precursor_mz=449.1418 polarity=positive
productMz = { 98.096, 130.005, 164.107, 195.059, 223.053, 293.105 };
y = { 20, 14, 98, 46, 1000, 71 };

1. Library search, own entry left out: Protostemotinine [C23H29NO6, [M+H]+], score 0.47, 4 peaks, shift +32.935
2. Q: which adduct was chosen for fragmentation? [M+H]+
3. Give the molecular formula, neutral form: C21H25ClN4O3S
4. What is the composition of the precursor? C21H26ClN4O3S+
5. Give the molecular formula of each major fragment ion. 293.105 C15H18ClN2O2+; 223.053 C10H11N2O2S+; 195.059 C9H11N2OS+; 164.107 C10H14NO+
6. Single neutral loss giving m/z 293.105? C6H8N2OS
7. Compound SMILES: Cc1nc2n(c(=O)c1C)C(CC(=O)N1CCC(COc3ccncc3Cl)CC1)CS2
8. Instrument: Orbitrap ID-X
9. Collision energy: 30% (normalized)
